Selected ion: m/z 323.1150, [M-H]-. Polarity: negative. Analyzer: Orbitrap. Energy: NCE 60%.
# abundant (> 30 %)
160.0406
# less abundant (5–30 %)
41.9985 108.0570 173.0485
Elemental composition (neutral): C17H16N4O3. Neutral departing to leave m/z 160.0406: C8H9N3O. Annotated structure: N(C(=O)C(C)N1C(=O)c2ccc(C)cc2C1=O)c1ccnc(C)n1.
